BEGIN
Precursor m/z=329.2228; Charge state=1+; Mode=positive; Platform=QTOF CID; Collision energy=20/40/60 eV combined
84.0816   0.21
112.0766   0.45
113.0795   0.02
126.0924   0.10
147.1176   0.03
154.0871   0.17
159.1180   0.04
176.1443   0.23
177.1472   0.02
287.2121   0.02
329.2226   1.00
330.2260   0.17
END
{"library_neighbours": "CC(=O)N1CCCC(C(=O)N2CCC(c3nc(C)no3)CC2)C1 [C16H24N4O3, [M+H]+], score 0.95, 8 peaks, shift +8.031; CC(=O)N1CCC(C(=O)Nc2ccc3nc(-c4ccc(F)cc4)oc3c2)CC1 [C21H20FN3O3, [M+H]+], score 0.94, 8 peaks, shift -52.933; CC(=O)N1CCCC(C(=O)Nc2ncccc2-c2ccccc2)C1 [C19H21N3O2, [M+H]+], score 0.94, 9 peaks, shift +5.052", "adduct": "[M+H]+", "candidate_formulas": "C20H28N2O2 (+1.4 ppm), C17H29FN2O3 (-2.1 ppm), C19H33ClO2 (-4.2 ppm); 19 CHNOPSFCl formulas within 10 ppm", "formula": "C20H28N2O2", "fragments": "176.1443 C12H18N+; 154.0871 C8H12NO2+; 126.0924 C7H12NO+; 112.0766 C6H10NO+; 84.0816 C5H10N+", "smiles": "CC(=O)N1CCCC(C(=O)N2CCc3c(cccc3C(C)C)C2)C1", "name": "1-{3-[5-(propan-2-yl)-1,2,3,4-tetrahydroisoquinoline-2-carbonyl]piperidin-1-yl}ethan-1-one"}
